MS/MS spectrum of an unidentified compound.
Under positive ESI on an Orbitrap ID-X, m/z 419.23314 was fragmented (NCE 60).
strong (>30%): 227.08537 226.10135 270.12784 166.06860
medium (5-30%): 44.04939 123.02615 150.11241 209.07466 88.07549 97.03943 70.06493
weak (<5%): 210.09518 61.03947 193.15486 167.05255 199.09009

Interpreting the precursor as [M+H]+ gives M = 419.23314 - 1.0073, i.e. 418.2259 Da.
The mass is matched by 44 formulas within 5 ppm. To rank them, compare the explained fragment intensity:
C18H34N4O5S +2.1 ppm, 100%
C16H31FN8O2S -3.8 ppm, 95%
C16H28F2N8O3 +1.5 ppm, 73%
C16H37ClFN4O3P -4.1 ppm, 67%
C26H30N2O3 +0.5 ppm, 62%
Unlike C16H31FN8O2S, C18H34N4O5S can explain m/z 150.11241, namely as C6H16NO3+.
Scoring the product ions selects C18H34N4O5S (mass error +2.1 ppm, RDBE 4).
Key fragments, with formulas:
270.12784 C12H20N3O2S+, loss of C6H15NO3
226.10135 C10H16N3OS+, loss of C8H19NO4
166.06860 C9H12NS+, loss of C9H23N3O5
123.02615 C7H7S+, loss of C11H28N4O5
44.04939 C2H6N+, loss of C16H29N3O5S
These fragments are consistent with Biotin-PEG3-Amine, C18H34N4O5S (NCCOCCOCCOCCNC(=O)CCCCC1SCC2NC(=O)NC21).
What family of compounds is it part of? Organoheterocyclic compounds > Biotin and derivatives
